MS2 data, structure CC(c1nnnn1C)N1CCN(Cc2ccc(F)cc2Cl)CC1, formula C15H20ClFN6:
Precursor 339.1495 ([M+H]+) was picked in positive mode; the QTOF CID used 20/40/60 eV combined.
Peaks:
strong (>30%): 143.006 255.107
medium (5-30%): 84.081 97.076 112.100 198.048
weak (<5%): 107.030 111.092 339.149
CCS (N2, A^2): 173.0
